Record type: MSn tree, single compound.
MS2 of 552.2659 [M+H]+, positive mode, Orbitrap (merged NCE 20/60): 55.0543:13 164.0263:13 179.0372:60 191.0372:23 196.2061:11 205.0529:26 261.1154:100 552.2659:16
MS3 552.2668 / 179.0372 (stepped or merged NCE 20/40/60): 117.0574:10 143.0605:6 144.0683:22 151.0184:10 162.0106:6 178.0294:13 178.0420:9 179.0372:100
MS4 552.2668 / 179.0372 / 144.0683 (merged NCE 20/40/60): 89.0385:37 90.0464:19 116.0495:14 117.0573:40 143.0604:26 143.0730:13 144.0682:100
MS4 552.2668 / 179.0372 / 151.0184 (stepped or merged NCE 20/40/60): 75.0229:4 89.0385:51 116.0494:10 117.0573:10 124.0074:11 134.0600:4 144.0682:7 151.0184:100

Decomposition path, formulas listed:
C31H40Cl2N5+, minus C22H32ClN3 gives C9H8ClN2+, minus Cl gives C9H8N2+
C31H40Cl2N5+, minus C22H32ClN3 gives C9H8ClN2+, minus CH2N gives C8H6ClN+
{"formula": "C31H39Cl2N5", "smiles": "CN(CCCCCCNc1ccnc2cc(Cl)ccc12)CCCCCCNc1ccnc2cc(Cl)ccc12"}
